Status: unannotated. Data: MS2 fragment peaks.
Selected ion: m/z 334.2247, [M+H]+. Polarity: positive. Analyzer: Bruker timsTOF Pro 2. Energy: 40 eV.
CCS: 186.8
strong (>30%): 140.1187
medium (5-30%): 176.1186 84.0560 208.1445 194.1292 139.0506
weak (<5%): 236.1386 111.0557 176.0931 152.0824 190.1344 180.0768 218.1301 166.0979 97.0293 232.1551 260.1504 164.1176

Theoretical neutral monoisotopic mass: 333.2165. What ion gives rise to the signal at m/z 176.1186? C10H14N3+. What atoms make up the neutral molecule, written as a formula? C17H27N5O2. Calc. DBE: 7. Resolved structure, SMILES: CC(C)(C)c1cc(NC(=O)CCCc2nc(C(C)(C)C)no2)[nH]n1.
